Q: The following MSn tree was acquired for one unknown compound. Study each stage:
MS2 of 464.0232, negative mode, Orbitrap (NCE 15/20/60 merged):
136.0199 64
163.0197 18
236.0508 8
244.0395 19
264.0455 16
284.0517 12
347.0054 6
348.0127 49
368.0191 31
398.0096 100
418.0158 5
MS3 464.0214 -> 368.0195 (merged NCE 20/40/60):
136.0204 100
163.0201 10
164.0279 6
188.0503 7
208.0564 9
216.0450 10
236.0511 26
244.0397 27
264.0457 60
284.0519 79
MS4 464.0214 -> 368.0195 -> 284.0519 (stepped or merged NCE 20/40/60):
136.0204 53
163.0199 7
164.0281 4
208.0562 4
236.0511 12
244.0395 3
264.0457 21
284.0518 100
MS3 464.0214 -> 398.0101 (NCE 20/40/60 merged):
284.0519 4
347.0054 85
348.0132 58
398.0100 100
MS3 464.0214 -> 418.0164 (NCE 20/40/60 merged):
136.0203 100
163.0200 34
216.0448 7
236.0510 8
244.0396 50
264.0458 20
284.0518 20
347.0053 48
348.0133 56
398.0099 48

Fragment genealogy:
C18H11F5NO6S- -(CH2O2)-> C17H9F5NO4S-
{"adduct": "[M+HCOO]-", "formula": "C17H10F5NO4S", "name": "(Rac)-PT2399", "smiles": "N#Cc1cc(F)cc(Oc2ccc(S(=O)(=O)C(F)F)c3c2CC(F)(F)C3O)c1"}
